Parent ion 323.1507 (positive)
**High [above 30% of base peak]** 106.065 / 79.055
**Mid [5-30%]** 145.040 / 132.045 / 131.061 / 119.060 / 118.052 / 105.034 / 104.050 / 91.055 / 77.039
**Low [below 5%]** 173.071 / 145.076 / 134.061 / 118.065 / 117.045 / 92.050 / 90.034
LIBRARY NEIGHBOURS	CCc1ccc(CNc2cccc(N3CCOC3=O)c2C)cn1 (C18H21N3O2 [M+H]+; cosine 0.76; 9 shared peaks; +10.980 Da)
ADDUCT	[M+H]+
FORMULA	C18H18N4O2
PRECURSOR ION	C18H19N4O2+
FRAGMENTS	132.045 C8H6NO+; 131.061 C8H7N2+; 119.060 C7H7N2+; 118.052 C7H6N2+; 106.065 C7H8N+; 91.055 C7H7+; 79.055 C6H7+; 77.039 C6H5+
SMILES	NC(=O)C(NC(=O)CCn1cnc2ccccc21)c1ccccc1
INSTRUMENT	Bruker timsTOF Pro 2
COLLISION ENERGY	60 eV
CCS	175.8
